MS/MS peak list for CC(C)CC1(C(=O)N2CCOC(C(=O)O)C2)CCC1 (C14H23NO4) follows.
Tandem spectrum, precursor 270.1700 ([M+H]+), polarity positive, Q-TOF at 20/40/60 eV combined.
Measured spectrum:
#Product m/z	height
270.1710	60
224.1650	11
139.1123	15
132.0661	10
111.1172	100
93.0704	2
91.0549	2
86.0605	10
77.0389	2
69.0708	18
CCS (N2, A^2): 158.1
